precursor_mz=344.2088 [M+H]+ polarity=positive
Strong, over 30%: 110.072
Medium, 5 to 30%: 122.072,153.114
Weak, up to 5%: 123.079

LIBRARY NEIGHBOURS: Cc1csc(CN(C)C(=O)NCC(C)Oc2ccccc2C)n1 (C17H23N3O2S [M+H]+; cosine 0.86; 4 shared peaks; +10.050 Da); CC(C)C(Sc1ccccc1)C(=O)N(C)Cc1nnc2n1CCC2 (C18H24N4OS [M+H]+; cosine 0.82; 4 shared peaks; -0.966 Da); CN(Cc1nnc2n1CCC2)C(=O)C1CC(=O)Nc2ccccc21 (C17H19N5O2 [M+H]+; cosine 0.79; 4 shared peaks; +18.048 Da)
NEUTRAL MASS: 343.2008
CANDIDATE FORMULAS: C18H25N5O2 (+2.0 ppm), C10H29N7O4S (+3.9 ppm), C10H30ClN9S (-5.3 ppm); 29 CHNOPSFCl formulas within 10 ppm
FORMULA: C18H25N5O2
PRECURSOR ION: C18H26N5O2+
FRAGMENTS: 153.114 C7H13N4+, 122.072 C6H8N3+, 110.072 C5H8N3+
RDBE: 9
SMILES: c12nnc(CN(C)C(=O)NCCOc3c(C)cccc3C)n1CCC2
INSTRUMENT: Bruker timsTOF Pro 2
COLLISION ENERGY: 40 eV
CCS: 183.8
